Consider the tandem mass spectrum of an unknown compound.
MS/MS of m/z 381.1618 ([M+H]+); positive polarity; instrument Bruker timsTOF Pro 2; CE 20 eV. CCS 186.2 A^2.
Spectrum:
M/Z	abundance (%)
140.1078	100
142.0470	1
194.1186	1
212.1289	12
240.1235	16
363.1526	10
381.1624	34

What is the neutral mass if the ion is [M+H]+? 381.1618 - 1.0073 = 380.1545 Da.
104 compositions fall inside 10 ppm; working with C19H22F2N2O4 (-0.6 ppm; RDBE 9).
Consistent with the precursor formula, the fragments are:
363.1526 C19H21F2N2O3+, loss of water (H2O)
240.1235 C12H18NO4+, loss of C7H5F2N
140.1078 C8H14NO+, loss of C11H9F2NO3
Interpreted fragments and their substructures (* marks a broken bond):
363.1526 *C(=O)CCC1CCCN(C(=O)C2CC(=O)N(c3cc(F)cc(F)c3)C2)C1
240.1235 *C(=O)CC(*)C(=O)N1CCCC(CCC(=O)O)C1
Assigned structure O=C(O)CCC1CCCN(C(=O)C2CC(=O)N(c3cc(F)cc(F)c3)C2)C1; molecular formula C19H22F2N2O4.
A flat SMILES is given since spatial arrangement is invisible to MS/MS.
